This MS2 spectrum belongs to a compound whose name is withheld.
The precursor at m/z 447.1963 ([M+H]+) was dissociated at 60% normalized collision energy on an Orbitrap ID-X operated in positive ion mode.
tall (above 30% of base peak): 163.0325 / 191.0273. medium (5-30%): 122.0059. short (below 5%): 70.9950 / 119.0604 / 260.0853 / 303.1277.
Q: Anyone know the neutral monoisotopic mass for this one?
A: 446.1889
Q: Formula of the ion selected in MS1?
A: C24H27N6OS+
Q: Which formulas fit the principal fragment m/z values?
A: 191.0273 C9H7N2OS+; 163.0325 C8H7N2S+; 119.0604 C7H7N2+
Q: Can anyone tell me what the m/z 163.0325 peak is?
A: C8H7N2S+
Q: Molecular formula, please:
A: C24H26N6OS
Q: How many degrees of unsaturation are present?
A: 15
Q: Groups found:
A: amide; tertiary amine; benzene ring; piperazine; imidazole; thiazole
Q: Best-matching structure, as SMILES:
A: Cc1nc(-n2cccc2)sc1C(=O)N1CCN(CCn2ccnc2-c2ccccc2)CC1
